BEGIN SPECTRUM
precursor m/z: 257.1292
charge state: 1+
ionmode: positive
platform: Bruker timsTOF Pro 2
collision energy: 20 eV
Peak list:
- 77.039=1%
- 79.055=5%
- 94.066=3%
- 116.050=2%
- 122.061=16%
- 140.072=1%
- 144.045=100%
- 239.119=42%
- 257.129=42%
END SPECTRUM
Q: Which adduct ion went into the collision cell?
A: [M+H]+
Q: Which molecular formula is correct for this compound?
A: C15H16N2O2
Q: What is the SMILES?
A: O=C(c1cc2ccccn2c1)N1CC(O)C2(CC2)C1
